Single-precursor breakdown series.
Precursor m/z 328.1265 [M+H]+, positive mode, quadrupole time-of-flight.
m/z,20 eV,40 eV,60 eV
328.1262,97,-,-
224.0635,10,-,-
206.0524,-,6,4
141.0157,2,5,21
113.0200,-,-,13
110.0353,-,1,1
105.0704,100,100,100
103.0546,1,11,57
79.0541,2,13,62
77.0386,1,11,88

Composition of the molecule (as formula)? C18H15F2N3O. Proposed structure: O=C(Nc1ccnn1CCc1ccccc1)c1ccc(F)cc1F. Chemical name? 2,4-difluoro-N-[1-(2-phenylethyl)-1H-pyrazol-5-yl]benzamide.
